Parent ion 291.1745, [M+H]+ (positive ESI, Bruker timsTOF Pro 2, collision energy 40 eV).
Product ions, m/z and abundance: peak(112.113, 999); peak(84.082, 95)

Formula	C13H26N2O3S
Precursor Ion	C13H27N2O3S+
Groups	amide, sulfone, tertiary amine, piperidine
Smiles	CCN1CCCCC1C(=O)NC(C)CS(=O)(=O)CC
Name	N-[1-(ethanesulfonyl)propan-2-yl]-1-ethylpiperidine-2-carboxamide
